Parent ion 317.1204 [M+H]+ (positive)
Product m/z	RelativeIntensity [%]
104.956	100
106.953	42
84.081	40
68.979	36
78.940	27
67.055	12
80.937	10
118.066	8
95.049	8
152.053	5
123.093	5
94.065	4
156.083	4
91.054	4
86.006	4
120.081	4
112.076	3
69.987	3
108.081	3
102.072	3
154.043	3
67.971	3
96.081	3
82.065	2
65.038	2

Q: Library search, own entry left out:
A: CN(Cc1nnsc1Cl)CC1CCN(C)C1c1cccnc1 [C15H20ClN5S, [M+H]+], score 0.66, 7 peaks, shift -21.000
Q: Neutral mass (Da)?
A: 316.1125
Q: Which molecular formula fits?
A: C13H21ClN4OS
Q: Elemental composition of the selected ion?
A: C13H22ClN4OS+
Q: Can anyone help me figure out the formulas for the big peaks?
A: 95.049 C6H7O+; 84.081 C5H10N+; 67.055 C5H7+
Q: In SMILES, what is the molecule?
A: CC(C)CNC(=O)C1(NCc2nnsc2Cl)CCCC1
Q: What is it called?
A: 1-{[(5-chloro-1,2,3-thiadiazol-4-yl)methyl]amino}-N-(2-methylpropyl)cyclopentane-1-carboxamide
Q: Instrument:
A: Bruker timsTOF Pro 2
Q: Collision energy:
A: 60 eV
Q: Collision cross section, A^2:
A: 175.1
